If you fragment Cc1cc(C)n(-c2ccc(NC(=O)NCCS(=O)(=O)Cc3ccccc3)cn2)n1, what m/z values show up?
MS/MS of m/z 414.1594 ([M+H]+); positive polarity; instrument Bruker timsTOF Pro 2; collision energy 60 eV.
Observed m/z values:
strong (>30%): 161.0953 188.1063 215.0938
medium (5-30%): 108.0687 119.0247 134.0844 135.0432 160.0877 171.0561 172.0636 174.0670 230.1043
Ion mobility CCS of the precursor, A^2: 206.2
